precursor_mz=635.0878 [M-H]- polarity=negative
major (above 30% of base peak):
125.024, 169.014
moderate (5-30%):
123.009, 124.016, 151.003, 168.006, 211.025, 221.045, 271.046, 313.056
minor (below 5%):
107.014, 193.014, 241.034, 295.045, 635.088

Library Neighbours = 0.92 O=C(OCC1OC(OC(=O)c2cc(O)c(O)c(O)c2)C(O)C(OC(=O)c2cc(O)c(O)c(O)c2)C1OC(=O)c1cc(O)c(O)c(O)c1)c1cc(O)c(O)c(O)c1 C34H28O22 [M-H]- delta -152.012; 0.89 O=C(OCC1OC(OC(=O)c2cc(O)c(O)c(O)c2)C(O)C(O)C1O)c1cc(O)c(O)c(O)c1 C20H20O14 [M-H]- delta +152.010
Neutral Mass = 636.0963
Formula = C27H24O18
Fragments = 211.025 C9H7O6-, 169.014 C7H5O5-, 125.024 C6H5O3-
Np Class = Shikimates and Phenylpropanoids; Phenolic acids (C6-C1); Gallotannins
Smiles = O=C(OCC1OC(OC(=O)c2cc(O)c(O)c(O)c2)C(O)C(OC(=O)c2cc(O)c(O)c(O)c2)C1O)c1cc(O)c(O)c(O)c1
Name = 1,3,6-Tris-o-(3,4,5-trihydroxybenzoyl)hexopyranose
Reported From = Euphorbia lunulata, Euphorbia fischeriana, Euphorbia fischeri
Instrument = Orbitrap ID-X
Collision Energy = stepped or merged NCE 20/45/60
